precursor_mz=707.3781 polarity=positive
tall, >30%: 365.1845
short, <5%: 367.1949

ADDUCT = [2M+Na]+
FORMULA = C20H26N2O3
FRAGMENTS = 365.1845 C20H26N2NaO3+
INSTRUMENT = Bruker timsTOF Pro 2
COLLISION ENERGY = 20/40/60 eV combined
CCS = 285.0
